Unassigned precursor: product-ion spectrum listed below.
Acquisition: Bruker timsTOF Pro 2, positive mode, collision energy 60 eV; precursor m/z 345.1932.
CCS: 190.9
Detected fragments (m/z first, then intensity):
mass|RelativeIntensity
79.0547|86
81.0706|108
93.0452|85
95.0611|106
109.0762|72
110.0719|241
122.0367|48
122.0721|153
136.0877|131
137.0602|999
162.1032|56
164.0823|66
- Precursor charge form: [M+H]+
- Anyone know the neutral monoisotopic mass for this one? 344.1848
- PRECURSOR_FORMULA: C18H25N4O3+
- Peak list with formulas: 137.0602 C8H9O2+, 136.0877 C7H10N3+, 122.0721 C6H8N3+, 110.0719 C5H8N3+, 95.0611 C5H7N2+, 93.0452 C5H5N2+, 81.0706 C6H9+, 79.0547 C6H7+
- Peak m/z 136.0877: C7H10N3+
- Loss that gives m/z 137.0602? C10H16N4O
- MolecularFormula: C18H24N4O3
- What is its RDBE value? 9
- Functional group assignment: amide; aniline nitrogen; furan; pyrimidine
- Enter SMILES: CCc1oc(C(=O)NC2CCOCC2Nc2ccnc(C)n2)cc1C
